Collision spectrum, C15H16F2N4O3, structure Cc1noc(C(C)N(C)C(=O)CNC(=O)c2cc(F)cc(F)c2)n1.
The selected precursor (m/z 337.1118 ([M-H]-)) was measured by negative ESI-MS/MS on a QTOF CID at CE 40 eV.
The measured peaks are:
MZ;RA;Ion
82.029;3;C4H4NO-
93.015;25;
99.056;9;C4H7N2O-
112.020;5;
113.022;100;C6H3F2-
113.036;81;C4H5N2O2-
126.066;3;C5H8N3O-
132.026;29;C8H3FN-
139.051;6;C6H7N2O2-
152.032;90;C8H4F2N-
156.027;3;C7H4F2NO-
167.046;38;
168.026;4;C8H4F2NO-
170.042;11;C8H6F2NO-
196.021;51;C9H4F2NO2-
227.060;7;
227.066;9;C10H9F2N2O2-
253.078;5;
279.081;3;
280.065;3;
CCS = 178.8
